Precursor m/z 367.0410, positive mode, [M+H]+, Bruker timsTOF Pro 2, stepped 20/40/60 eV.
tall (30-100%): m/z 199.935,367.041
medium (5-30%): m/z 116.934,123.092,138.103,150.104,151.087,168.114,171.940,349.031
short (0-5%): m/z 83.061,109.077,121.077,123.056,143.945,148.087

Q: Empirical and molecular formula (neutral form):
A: C14H15BrN4O3
Q: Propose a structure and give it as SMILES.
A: c1cnc(C2OCCC2NC(=O)c2c[nH]c(=O)c(Br)c2)n1C
